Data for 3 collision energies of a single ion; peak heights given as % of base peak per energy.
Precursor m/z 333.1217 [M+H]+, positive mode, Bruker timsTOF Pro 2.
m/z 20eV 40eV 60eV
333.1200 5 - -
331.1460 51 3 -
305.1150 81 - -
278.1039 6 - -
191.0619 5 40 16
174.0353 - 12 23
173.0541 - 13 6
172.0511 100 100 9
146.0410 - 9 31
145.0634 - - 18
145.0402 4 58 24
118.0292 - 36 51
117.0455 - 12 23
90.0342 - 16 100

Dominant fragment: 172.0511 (C9H6N3O+) at low energy, 90.0342 (C6H4N+) at high energy.
{"fragments": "174.0353 C13H4N+, 172.0511 C9H6N3O+, 118.0292 C7H4NO+, 90.0342 C6H4N+", "formula": "C16H12N8O", "smiles": "O=C(Nc1cccc(-n2cnnn2)c1)c1ccc(-n2cncn2)cc1"}
